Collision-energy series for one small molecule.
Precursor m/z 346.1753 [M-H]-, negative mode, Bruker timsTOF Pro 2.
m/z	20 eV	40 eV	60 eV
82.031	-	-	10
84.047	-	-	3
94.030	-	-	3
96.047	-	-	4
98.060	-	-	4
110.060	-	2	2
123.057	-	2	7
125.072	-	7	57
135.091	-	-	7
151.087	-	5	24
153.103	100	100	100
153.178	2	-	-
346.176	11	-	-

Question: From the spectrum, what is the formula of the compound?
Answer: C16H24F3N3O2
Question: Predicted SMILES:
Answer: O=C(NC1CC1)C1CCCN1C(=O)NC(C1CCCC1)C(F)(F)F
